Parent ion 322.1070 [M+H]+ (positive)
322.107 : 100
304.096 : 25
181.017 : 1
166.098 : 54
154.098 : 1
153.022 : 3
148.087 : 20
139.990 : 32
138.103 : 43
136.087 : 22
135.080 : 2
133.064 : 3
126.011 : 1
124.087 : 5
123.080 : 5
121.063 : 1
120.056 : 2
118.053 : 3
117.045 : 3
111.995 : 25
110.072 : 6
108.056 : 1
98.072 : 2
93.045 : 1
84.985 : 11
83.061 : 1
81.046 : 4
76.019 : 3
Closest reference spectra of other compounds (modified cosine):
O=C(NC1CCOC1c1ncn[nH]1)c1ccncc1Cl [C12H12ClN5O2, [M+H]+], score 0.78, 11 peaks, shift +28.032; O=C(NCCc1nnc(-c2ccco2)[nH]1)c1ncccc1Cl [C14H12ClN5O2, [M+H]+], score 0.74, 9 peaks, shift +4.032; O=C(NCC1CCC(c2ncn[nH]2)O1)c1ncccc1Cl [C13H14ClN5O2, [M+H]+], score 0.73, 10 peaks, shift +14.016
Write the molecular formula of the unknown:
C14H16ClN5O2
Which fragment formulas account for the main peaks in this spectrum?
304.096 C14H15ClN5O+, 166.098 C8H12N3O+, 148.087 C8H10N3+, 139.990 C6H3ClNO+, 138.103 C7H12N3+, 136.087 C7H10N3+, 111.995 C5H3ClN+, 110.072 C5H8N3+
How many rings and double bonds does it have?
9
Suggested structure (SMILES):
CCc1nc(C2COCC2NC(=O)c2ccncc2Cl)n[nH]1
Instrument:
Bruker timsTOF Pro 2
Which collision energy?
20/40/60 eV combined
CCS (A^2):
171.6
